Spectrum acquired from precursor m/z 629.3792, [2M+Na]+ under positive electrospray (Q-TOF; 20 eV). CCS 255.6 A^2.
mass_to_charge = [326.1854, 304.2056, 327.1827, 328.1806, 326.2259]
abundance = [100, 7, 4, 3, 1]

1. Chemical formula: C17H25N3O2
